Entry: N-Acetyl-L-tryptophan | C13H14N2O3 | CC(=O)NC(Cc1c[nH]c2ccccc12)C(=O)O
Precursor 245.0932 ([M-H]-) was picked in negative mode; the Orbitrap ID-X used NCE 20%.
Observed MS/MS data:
58.029	8	C2H4NO-
70.029	11	C3H4NO-
72.045	8	C3H6NO-
74.024	47	C2H4NO2-
98.024	7	C4H4NO2-
116.035	47	C4H6NO3-
116.050	8	C8H6N-
201.103	13	C12H13N2O-
203.082	100	C11H11N2O2-
245.092	76	C13H13N2O3-
